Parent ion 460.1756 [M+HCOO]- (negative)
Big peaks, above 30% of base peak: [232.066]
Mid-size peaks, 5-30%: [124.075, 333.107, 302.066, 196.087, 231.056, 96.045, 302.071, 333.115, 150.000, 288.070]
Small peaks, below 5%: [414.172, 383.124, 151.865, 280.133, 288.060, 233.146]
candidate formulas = C21H26ClN5O2 (-0.3 ppm), C20H31FNO3PS (+6.7 ppm), C15H26FN9S2 (+9.0 ppm), C30H22FN (+9.1 ppm); 114 CHNOPSFCl formulas within 10 ppm
formula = C21H26ClN5O2
fragments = 414.172 C21H25ClN5O2-, 232.066 C12H11ClN3-, 196.087 C12H10N3-, 150.000 C7H3ClN2-, 124.075 C7H10NO-, 96.045 C5H6NO-
neutral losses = CH2O2 (formic acid from the adduct) to 414.172
smiles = CNC(=O)CC1CCN(C(=O)c2cc(Nc3nc(C)cc(C)n3)ccc2Cl)CC1
instrument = Bruker timsTOF Pro 2
collision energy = 60 eV
ccs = 227.0
